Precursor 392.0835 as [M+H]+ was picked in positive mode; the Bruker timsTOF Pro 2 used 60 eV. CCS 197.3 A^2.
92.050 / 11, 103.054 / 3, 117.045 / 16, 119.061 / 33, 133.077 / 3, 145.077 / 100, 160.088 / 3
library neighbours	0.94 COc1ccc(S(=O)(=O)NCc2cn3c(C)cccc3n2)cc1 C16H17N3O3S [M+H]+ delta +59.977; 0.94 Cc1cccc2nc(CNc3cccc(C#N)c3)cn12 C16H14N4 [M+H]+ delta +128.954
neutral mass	391.0757
formula	C18H18ClN3O3S
fragments	160.088 C9H10N3+; 145.077 C9H9N2+; 119.061 C7H7N2+; 117.045 C7H5N2+
smiles	Cc1cccc2nc(CNS(=O)(=O)c3cc(Cl)c4c(c3)CC(C)O4)cn12
